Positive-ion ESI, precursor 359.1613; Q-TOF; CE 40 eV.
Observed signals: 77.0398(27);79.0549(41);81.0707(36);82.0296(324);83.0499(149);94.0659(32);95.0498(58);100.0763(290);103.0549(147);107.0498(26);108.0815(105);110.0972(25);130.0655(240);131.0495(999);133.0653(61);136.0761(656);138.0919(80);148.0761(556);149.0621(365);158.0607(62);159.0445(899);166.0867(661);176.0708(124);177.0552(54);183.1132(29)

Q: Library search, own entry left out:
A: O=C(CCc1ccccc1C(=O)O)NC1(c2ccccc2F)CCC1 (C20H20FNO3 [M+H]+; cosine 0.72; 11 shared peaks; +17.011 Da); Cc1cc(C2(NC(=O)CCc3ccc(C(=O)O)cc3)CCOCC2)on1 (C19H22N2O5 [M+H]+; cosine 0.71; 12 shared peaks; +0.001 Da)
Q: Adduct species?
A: [M+H]+
Q: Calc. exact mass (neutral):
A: 358.1529
Q: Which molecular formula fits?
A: C19H22N2O5
Q: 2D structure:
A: Cc1cc(C2(NC(=O)CCc3ccccc3C(=O)O)CCOCC2)on1
